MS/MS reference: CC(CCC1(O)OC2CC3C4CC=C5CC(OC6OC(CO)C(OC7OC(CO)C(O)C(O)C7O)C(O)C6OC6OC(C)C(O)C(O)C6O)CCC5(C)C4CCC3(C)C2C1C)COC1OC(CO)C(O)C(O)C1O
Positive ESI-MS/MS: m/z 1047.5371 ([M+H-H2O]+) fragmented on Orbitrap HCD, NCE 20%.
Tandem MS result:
85.0284 83 C4H5O2+
115.0754 17
129.0547 100 C6H9O3+
145.0498 25 C6H9O4+
147.0653 54 C6H11O4+
167.1069 36
253.1952 88
271.2059 91
273.0974 20 C12H17O7+
309.1183 36
397.3102 24
415.3207 86
